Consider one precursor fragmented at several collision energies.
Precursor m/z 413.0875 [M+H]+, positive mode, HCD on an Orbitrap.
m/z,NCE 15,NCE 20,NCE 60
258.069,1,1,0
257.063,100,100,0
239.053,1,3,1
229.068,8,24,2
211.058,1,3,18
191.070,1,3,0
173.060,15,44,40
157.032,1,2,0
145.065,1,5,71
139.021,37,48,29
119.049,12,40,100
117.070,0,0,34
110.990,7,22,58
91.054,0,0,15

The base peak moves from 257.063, C15H13O2S+, at the lowest energy to 119.049, C8H7O+, at the highest.
{"formula": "C22H20O4S2", "smiles": "Cc1ccc(C(=O)C(CC(=O)c2ccsc2)S(=O)(=O)c2ccc(C)cc2)cc1"}
